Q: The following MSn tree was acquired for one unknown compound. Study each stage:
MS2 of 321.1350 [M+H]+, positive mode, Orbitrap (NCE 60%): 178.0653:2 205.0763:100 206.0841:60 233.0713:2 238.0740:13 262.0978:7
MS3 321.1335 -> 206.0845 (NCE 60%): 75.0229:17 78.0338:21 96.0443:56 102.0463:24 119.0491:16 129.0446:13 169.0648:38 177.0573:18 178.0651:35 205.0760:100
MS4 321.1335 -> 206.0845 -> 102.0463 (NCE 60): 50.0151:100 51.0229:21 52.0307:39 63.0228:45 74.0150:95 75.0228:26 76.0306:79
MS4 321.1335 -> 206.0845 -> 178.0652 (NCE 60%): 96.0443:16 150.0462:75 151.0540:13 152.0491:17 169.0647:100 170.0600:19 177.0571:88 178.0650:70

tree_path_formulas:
C18H17N4O2+ -(C4H7N2O2)-> C14H10N2+ -(CH2N)-> C13H8N+
Neutral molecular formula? C18H16N4O2
Predicted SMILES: CNC(=O)CNC(=O)c1cc(-c2ccccn2)nc2ccccc12
